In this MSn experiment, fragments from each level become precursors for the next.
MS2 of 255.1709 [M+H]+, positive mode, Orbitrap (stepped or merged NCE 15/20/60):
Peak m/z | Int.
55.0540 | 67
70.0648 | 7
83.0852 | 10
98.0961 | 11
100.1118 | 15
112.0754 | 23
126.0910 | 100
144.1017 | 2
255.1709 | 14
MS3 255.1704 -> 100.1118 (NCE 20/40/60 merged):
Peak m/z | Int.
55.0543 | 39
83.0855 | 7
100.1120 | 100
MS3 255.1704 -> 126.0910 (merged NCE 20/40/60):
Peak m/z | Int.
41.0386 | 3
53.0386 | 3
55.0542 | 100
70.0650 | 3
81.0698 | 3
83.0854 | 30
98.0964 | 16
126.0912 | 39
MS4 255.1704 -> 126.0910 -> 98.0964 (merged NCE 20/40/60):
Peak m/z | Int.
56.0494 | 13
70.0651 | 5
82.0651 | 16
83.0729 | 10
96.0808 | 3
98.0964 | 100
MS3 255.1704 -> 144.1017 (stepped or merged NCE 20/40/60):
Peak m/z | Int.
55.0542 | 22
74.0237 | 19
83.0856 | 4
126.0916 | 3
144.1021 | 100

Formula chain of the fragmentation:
C13H23N2O3+ -(C7H9NO3)-> C6H14N+
C13H23N2O3+ -(C6H11NO2)-> C7H12NO+ -(CO)-> C6H12N+
Q: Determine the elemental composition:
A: C13H22N2O3
Q: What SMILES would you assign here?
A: CC1CCCCN1C(=O)N(CCC(=O)O)C1CC1
